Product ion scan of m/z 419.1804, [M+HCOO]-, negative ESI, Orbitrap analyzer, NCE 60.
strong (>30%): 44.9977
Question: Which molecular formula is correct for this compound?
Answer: C18H25F3N2O3
Question: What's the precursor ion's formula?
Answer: C19H26F3N2O5-
Question: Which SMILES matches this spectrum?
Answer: CC(CC1CCOC1)NC(=O)NCc1ccc(COCC(F)(F)F)cc1
